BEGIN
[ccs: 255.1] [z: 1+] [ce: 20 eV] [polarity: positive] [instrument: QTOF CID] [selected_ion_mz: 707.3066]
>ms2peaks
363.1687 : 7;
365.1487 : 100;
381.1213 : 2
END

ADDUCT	[2M+Na]+
FORMULA	C19H22N2O4
